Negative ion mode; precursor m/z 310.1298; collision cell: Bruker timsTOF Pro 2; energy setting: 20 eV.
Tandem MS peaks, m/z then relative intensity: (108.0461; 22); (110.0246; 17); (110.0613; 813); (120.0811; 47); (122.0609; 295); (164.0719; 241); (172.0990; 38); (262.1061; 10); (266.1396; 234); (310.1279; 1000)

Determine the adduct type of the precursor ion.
[M-H]-
Deduce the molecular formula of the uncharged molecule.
C15H21NO6
SMILES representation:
c1c(CNC(=O)CCOCC2CCCO2)oc(C)c1C(=O)O
